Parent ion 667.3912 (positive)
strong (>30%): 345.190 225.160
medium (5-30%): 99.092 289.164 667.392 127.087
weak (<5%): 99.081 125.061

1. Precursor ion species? [2M+Na]+
2. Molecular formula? C16H26N4O3
3. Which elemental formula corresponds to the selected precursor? C32H52N8NaO6+
4. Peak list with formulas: 345.190 C16H26N4NaO3+; 289.164 C13H22N4NaO2+; 225.160 C12H21N2O2+; 127.087 C6H11N2O+; 99.092 C5H11N2+
5. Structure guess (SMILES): CCc1nc(CN2CCN(C(=O)C3CCCOC3C)CC2)no1
6. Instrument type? Bruker timsTOF Pro 2
7. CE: 20/40/60 eV combined
8. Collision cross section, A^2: 268.7
